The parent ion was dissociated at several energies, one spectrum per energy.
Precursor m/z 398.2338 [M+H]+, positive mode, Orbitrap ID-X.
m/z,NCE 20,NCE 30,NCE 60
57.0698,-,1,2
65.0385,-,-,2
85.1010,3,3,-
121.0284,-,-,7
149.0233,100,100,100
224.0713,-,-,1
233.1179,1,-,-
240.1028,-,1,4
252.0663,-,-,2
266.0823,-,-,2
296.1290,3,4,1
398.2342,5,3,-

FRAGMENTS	149.0233 C8H5O3+
FORMULA	C24H31NO4
CLASS	Benzophenones
NAME	Diethylamino hydroxybenzoyl hexyl benzoate
SMILES	CCCCCCOC(=O)c1ccccc1C(=O)c1ccc(N(CC)CC)cc1O
